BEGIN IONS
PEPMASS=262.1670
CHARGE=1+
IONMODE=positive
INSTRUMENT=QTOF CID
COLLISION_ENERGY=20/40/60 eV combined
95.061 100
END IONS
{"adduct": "[M+H]+", "candidate_formulas": "C13H19N5O (+2.9 ppm), C11H24N3O2P (-3.4 ppm), C12H24ClN3O (-4.1 ppm), C8H19F4N5 (+7.9 ppm), C12H23NO5 (+8.0 ppm); 8 CHNOPSFCl formulas within 10 ppm", "formula": "C13H19N5O", "fragments": "95.061 C5H7N2+", "smiles": "n1cc(CNc2nnc(CC3CCCC3)o2)cn1C"}
